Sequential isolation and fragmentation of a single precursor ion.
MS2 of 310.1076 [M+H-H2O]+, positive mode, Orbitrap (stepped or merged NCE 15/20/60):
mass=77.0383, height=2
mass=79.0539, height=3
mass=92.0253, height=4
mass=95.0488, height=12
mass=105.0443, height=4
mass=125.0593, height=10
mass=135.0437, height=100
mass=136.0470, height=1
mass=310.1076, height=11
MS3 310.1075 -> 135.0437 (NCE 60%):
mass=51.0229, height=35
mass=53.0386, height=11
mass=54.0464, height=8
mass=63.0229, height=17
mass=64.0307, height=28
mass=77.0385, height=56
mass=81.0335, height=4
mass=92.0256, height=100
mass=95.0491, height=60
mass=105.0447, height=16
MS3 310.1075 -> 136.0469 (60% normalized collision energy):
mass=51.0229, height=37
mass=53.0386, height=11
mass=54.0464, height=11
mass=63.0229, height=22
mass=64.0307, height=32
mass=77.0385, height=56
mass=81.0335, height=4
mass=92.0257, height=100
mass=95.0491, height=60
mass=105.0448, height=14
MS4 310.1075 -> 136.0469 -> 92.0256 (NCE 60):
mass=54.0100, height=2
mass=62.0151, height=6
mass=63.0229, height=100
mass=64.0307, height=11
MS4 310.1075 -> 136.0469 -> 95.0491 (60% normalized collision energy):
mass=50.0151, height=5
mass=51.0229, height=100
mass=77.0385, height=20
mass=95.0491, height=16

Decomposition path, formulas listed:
C18H16NO4+ -(C10H9NO2)-> C8H7O2+
What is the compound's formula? C18H17NO5
Which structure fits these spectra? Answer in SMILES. COc1ccc(C(=O)NCC(O)(c2ccoc2)c2ccco2)cc1
